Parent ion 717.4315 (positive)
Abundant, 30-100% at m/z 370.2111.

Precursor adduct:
[2M+Na]+
Neutral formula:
C19H29N3O3
Precursor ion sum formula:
C38H58N6NaO6+
Product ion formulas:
370.2111 C19H29N3NaO3+
Give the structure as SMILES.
CNC(=O)C1(COC)CCCN1CC(=O)N(C)Cc1ccccc1C
MS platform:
Bruker timsTOF Pro 2
Energy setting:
stepped 20/40/60 eV
CCS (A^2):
269.3
